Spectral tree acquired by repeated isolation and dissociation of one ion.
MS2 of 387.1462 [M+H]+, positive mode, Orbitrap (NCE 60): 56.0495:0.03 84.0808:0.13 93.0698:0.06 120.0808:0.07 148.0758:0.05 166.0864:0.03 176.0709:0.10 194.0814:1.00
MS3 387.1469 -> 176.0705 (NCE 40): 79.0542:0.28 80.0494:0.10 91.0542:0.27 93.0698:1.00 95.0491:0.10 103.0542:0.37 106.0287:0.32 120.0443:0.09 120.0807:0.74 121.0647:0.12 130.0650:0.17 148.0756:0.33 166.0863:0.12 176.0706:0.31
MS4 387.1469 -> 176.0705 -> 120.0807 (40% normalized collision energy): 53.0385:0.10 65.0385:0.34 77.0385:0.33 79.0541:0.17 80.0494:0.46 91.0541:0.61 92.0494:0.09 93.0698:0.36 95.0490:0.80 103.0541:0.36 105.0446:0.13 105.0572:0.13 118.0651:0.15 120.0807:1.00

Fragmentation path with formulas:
C21H24ClN2O3+ -(C11H14ClNO)-> C10H10NO2+ -(C2O2)-> C8H10N+
Formula	C21H23ClN2O3
Smiles	O=C(c1cc2c([nH]c1=O)CCCC2)N1CCCC(Oc2ccccc2Cl)C1
